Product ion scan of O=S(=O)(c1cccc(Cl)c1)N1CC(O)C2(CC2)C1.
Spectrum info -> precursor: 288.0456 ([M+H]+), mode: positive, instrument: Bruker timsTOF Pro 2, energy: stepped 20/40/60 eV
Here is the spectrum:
74.0152:7 C6H2+
75.0231:21 C6H3+
77.0388:10 C6H5+
94.0655:46 C6H8N+
110.9998:100 C6H4Cl+
113.0840:11 C6H11NO+
174.9628:36 C6H4ClO2S+
270.0335:22 C12H13ClNO2S+
